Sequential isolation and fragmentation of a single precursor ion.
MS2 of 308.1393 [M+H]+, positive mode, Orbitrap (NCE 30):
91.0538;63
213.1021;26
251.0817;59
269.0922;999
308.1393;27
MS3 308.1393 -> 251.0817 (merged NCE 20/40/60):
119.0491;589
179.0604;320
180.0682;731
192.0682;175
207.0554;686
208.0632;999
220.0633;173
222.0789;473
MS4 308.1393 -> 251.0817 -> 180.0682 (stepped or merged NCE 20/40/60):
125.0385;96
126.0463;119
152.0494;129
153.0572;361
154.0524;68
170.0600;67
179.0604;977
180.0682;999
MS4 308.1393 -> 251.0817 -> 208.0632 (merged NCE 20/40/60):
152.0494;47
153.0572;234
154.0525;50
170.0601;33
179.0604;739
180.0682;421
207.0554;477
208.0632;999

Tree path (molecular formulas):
C18H18N3O2+ -(C3H7N)-> C15H11N2O2+ -(C3H3O2)-> C12H8N2+
C18H18N3O2+ -(C3H7N)-> C15H11N2O2+ -(C2H3O)-> C13H8N2O+
{"formula": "C18H17N3O2", "smiles": "COc1ccc(-c2c(C(=O)NC3CC3)nc3ccccn23)cc1"}
